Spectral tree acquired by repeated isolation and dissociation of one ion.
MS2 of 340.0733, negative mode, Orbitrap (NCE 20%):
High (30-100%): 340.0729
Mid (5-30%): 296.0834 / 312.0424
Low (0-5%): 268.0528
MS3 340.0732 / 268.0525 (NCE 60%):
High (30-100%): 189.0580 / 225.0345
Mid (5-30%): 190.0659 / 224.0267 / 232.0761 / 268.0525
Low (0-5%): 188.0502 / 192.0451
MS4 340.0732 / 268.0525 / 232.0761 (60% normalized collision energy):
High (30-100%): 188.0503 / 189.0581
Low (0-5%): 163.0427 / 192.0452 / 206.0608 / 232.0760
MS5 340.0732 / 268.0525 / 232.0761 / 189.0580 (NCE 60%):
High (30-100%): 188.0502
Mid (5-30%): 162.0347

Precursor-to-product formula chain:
C19H15ClNO3-, minus C3H4O2 gives C16H11ClNO-, minus ClH gives C16H10NO-, minus C2H3O gives C14H7N-
1. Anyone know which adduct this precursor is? [M-H]-
2. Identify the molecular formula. C19H16ClNO3
3. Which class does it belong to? Indolecarboxylic acids and derivatives
4. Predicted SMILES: O=C(O)c1c[nH]c2cc(Cl)c(-c3ccc(C4(O)CCC4)cc3)cc12
